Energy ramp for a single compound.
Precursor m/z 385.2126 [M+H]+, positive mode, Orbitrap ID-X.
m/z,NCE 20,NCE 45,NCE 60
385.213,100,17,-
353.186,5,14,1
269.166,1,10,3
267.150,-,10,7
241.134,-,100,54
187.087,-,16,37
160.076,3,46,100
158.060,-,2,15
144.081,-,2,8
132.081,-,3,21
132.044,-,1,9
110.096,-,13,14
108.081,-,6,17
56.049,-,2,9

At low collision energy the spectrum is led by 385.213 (C22H29N2O4+); at high energy, 160.076 (C10H10NO+) takes over.
Annotated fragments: 353.186 C21H25N2O3+; 267.150 C17H19N2O+; 241.134 C15H17N2O+; 187.087 C11H11N2O+; 160.076 C10H10NO+; 158.060 C10H8NO+; 132.081 C9H10N+; 110.096 C7H12N+
Identify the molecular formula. C22H28N2O4
Assigned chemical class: Indolizidines
Predicted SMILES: CCC1CN2CCC3(C(=O)Nc4ccccc43)C2CC1C(=COC)C(=O)OC
